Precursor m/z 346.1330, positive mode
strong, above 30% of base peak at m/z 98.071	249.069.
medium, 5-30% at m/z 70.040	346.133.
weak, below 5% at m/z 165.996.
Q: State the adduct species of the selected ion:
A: [M+H]+
Q: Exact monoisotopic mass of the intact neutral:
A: 345.1259
Q: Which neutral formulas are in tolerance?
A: C16H19N5O2S (-0.6 ppm), C17H25Cl2NO2 (-1.5 ppm), C24H15N3 (-2.5 ppm), C12H22ClF2N3O4 (-2.8 ppm), C13H20FN5O3S (-4.0 ppm); 31 CHNOPSFCl formulas within 5 ppm
Q: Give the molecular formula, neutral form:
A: C16H19N5O2S
Q: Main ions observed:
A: 249.069 C12H13N2O2S+, 98.071 C4H8N3+, 70.040 C2H4N3+
Q: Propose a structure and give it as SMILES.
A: CCn1cnnc1C1CCCCN1S(=O)(=O)c1cccc(C#N)c1
Q: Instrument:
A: Orbitrap ID-X
Q: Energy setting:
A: NCE 30%
